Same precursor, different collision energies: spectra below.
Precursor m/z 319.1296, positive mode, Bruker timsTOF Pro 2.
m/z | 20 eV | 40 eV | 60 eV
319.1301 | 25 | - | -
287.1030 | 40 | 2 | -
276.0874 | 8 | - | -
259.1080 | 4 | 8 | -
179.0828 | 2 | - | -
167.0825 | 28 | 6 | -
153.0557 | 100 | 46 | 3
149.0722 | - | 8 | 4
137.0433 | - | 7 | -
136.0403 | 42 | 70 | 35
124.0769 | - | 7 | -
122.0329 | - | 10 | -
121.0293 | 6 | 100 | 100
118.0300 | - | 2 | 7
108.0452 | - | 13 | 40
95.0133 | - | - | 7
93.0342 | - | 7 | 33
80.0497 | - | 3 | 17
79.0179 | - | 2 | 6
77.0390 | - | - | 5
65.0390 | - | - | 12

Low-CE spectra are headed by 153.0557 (C8H9O3+); high-CE spectra are headed by 121.0293 (C7H5O2+).
- State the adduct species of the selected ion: [M+H]+
- What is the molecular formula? C16H18N2O5
- Top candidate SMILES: COC(=O)c1cc(CN(C)C(=O)c2ccc(O)nc2C)oc1C
